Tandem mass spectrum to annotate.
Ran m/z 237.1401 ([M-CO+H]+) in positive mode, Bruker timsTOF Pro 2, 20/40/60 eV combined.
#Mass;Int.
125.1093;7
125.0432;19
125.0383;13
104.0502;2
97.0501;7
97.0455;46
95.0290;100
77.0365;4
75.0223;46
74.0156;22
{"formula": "C14H17FN2O2", "smiles": "CCN(CC(C)C#N)C(=O)COc1ccc(F)cc1"}
